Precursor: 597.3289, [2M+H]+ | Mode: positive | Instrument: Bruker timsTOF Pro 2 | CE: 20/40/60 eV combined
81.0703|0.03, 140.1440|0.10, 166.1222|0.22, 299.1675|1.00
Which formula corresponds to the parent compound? C14H20F2N4O. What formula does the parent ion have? C28H41F4N8O2+. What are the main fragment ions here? 299.1675 C14H21F2N4O+, 166.1222 C10H16NO+, 140.1440 C9H18N+. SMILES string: O=C(Nc1cnn(C(F)F)c1)N1CCC2(CCCC2)CC1.
